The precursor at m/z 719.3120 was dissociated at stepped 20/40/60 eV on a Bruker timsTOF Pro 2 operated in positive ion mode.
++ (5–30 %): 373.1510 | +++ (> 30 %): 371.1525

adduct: [2M+Na]+
formula: C17H24N4O2S
